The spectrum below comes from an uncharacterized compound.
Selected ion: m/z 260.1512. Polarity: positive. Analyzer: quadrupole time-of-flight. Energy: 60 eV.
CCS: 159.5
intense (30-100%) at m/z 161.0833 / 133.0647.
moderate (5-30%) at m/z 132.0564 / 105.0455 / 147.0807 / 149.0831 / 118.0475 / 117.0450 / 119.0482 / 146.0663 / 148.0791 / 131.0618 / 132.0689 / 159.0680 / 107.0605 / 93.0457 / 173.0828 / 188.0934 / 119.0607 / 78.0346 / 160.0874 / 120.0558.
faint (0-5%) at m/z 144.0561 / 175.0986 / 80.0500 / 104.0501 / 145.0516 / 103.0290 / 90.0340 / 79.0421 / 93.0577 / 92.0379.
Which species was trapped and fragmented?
[M+H]+
Determine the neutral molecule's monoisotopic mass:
259.1433
Ion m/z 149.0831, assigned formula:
C7H9N4+
Candidate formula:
C13H17N5O
How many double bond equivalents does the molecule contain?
8
Detected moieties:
lactam; aniline nitrogen; pyridine; piperazine; pyrazole
Resolved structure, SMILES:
n1ccc(N2CC(=O)N(C)C(C)C2)c2cnn(C)c12
